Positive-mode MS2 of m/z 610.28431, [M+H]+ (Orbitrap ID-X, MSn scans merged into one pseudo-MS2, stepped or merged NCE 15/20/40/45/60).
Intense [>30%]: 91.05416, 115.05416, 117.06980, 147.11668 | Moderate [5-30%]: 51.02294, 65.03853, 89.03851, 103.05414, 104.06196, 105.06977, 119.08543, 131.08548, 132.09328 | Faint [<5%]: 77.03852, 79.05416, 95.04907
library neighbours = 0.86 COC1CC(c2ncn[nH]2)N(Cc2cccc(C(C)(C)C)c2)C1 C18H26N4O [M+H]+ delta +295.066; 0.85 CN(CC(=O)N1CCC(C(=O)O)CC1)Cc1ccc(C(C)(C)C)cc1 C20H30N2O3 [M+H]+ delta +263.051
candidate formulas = C35H39N5O3S (-0.5 ppm), C30H39F4N5O2S (+1.6 ppm), C23H47F3N5O4PS2 (+1.8 ppm); 234 CHNOPSFCl formulas within 5 ppm
formula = C35H39N5O3S
fragments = 147.11668 C11H15+, 132.09328 C10H12+, 117.06980 C9H9+, 115.05416 C9H7+, 91.05416 C7H7+
diagnostic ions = 91.05416 = benzyl/tropylium
groups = sulfonamide; benzene ring; pyridine
smiles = CCn1c(CCCc2ccc(-c3ccc(NS(=O)(=O)c4ccccc4)cn3)cc2)nn(Cc2ccc(C(C)(C)C)cc2)c1=O
